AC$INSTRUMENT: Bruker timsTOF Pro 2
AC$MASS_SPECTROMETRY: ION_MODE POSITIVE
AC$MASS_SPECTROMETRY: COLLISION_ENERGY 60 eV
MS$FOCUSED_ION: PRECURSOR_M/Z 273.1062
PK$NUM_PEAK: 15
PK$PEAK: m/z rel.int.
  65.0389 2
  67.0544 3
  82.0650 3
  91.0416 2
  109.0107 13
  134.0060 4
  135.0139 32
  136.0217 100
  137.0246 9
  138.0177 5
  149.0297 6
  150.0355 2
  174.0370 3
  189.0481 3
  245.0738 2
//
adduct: [M+H]+
formula: C15H16N2OS
smiles: O=C(c1cc2ccncc2s1)N1CCC2(CCC2)C1
